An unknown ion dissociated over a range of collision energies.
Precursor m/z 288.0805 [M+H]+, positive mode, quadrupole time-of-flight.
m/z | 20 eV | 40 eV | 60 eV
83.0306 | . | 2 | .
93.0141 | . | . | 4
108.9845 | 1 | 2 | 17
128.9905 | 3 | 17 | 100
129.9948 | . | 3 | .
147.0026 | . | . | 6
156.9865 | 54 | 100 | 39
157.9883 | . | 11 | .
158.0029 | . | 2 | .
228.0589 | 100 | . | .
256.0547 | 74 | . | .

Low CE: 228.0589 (C11H12ClFNO+) most intense. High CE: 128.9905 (C6H3ClF+) most intense.
{"fragments": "256.0547 C12H12ClFNO2+, 228.0589 C11H12ClFNO+, 156.9865 C7H3ClFO+, 128.9905 C6H3ClF+", "formula": "C13H15ClFNO3", "smiles": "COC(=O)C(C)(C)CNC(=O)c1cccc(F)c1Cl"}
